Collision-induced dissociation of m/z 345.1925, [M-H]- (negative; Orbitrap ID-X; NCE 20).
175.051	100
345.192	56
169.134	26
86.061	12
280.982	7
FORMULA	C18H26N4O3
FRAGMENTS	175.051 C9H7N2O2-, 169.134 C9H17N2O-, 86.061 C4H8NO-
SMILES	CC(=O)Nc1cccc(NC(=O)N2CCCN(C(=O)C(C)C)CC2)c1
